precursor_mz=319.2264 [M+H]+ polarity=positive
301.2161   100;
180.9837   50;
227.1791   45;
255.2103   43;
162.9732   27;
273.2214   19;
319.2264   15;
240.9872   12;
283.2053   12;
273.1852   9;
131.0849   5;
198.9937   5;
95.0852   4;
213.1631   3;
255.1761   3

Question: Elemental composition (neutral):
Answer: C20H30O3
Question: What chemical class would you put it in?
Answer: Lipids and lipid-like molecules / Prenol lipids
Question: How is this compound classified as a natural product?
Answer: Terpenoids; Diterpenoids
Question: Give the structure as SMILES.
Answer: CC1(O)CC23CCC4C5(C)CCCC4(COC5=O)C2CCC1C3
Question: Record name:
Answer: Tripterifordin
Question: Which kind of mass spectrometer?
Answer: Orbitrap ID-X
Question: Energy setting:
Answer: 20% (normalized)
